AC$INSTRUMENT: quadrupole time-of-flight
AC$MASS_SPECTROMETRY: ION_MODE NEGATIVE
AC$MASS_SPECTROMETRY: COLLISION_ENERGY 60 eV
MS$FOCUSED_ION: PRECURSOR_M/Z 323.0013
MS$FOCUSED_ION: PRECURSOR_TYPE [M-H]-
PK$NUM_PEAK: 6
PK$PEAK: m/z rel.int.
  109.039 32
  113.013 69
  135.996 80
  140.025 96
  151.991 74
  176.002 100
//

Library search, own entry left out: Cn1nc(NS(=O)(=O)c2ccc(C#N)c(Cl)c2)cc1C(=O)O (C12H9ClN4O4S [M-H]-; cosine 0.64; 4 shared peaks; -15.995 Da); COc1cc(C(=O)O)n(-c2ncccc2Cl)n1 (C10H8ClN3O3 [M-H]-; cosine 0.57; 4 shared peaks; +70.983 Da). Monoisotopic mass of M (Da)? 324.0084. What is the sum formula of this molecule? C12H9ClN4O3S. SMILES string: N#Cc1ccc(S(=O)(=O)Nc2noc(C3CC3)n2)c(Cl)c1.
